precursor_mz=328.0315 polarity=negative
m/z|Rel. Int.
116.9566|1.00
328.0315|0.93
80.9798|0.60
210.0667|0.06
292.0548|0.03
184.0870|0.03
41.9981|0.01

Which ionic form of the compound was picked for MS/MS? [M-H]-
Candidate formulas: C9H11F3N3O5P (-0.2 ppm), C16H12ClN3OS (-0.6 ppm), C8H16ClN5O3S2 (+1.4 ppm); 41 CHNOPSFCl formulas within 5 ppm
What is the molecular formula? C16H12ClN3OS
Fragmentation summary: 292.0548 C16H10N3OS-; 210.0667 C12H8N3O-; 116.9566 C4H2ClS-; 80.9798 C4HS-
Report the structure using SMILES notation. Cc1ccc(-c2ncc(NC(=O)c3ccc(Cl)s3)cn2)cc1
Substance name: 5-chloro-N-[2-(4-methylphenyl)pyrimidin-5-yl]thiophene-2-carboxamide
Which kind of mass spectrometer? Orbitrap ID-X
CE: NCE 20/45/60 merged
